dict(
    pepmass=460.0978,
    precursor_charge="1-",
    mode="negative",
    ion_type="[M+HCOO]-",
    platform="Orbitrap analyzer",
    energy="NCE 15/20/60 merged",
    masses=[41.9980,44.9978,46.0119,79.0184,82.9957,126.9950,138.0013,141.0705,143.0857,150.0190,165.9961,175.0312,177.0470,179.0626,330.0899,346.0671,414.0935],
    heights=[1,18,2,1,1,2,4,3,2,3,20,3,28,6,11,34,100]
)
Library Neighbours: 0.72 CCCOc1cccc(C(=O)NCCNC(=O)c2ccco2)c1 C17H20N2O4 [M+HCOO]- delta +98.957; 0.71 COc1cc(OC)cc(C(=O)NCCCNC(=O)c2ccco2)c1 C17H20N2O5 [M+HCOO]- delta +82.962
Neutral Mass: 415.1009
Formula: C22H22ClNO3S
Neutral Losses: CH2O2 (formic acid from the adduct) to 414.0935
Groups: amide, alcohol, benzene ring, furan, thiophene, aryl chloride
Smiles: C(=O)(NCC(O)(c1ccsc1)c1ccco1)C1(c2ccc(Cl)cc2)CCCC1
